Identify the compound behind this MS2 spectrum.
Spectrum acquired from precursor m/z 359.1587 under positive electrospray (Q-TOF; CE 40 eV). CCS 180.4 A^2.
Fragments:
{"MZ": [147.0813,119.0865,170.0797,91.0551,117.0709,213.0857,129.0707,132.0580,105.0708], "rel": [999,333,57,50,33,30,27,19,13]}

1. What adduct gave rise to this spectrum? [M+H]+
2. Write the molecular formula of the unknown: C17H21F3N2O3
3. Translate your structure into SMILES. Cc1cccc2c1OCCC2NC(=O)N1CCOC(C(F)(F)F)C1C
